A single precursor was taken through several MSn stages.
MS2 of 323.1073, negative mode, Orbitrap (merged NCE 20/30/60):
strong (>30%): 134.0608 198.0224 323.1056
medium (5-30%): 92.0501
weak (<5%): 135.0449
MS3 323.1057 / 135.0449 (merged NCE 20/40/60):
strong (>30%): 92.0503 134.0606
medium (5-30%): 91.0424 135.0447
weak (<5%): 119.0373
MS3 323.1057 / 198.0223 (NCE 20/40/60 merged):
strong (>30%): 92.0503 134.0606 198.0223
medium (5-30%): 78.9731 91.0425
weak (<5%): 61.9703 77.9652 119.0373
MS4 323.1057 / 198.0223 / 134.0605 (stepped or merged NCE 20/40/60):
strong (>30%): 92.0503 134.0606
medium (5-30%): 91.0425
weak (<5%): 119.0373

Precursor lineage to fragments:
C15H19N2O4S-, minus C7H11NO gives C8H8NO3S-
{"adduct": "[M-H]-", "formula": "C15H20N2O4S", "class": "Organooxygen compounds / Carbonyl compounds", "smiles": "CC(=O)c1ccc(S(=O)(=O)NC(=O)NC2CCCCC2)cc1", "name": "acetohexamide"}
